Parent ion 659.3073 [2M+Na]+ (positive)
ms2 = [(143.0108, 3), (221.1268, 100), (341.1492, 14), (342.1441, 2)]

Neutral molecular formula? C17H22N2O4
Structural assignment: O=C(c1ccccc1O)N1CCCC(C(=O)N2CCOCC2)C1
Best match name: 2-[3-(morpholine-4-carbonyl)piperidine-1-carbonyl]phenol
MS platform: Bruker timsTOF Pro 2
CE: 60 eV
CCS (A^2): 245.3
